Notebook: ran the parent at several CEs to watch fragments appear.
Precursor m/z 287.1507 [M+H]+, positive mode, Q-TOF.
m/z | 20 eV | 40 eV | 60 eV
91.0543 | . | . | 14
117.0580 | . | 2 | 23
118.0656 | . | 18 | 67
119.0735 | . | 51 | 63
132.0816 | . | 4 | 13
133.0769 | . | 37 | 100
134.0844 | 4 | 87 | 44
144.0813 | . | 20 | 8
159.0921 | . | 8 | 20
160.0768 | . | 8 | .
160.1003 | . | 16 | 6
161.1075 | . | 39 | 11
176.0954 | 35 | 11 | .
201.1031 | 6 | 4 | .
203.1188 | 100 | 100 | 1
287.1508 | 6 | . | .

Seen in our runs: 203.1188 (C12H15N2O+) tops the low-energy scan, 133.0769 (C8H9N2+) tops the high-energy scan.
fragments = 203.1188 C12H15N2O+; 176.0954 C10H12N2O+; 161.1075 C10H13N2+; 160.1003 C10H12N2+; 159.0921 C10H11N2+; 144.0813 C10H10N+; 134.0844 C8H10N2+; 133.0769 C8H9N2+
formula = C15H18N4O2
smiles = Cc1noc(C(C)Nc2ccc3c(c2)CCN3C(C)=O)n1
name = 1-(5-{[1-(3-methyl-1,2,4-oxadiazol-5-yl)ethyl]amino}-2,3-dihydro-1H-indol-1-yl)ethan-1-one
